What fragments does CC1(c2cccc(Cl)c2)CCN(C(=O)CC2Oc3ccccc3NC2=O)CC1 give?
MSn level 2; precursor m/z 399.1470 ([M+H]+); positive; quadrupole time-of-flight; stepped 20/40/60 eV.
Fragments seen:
(93.0341,2) [C6H5O+]
(116.0508,3) [C8H6N+]
(120.0448,73) [C7H6NO+]
(148.0397,77) [C8H6NO2+]
(190.0502,34) [C10H8NO3+]
(199.1232,7) [C13H15N2+]
(210.1047,100) [C12H17ClN+]
(399.1472,62) [C22H24ClN2O3+]
Collision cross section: 192.0
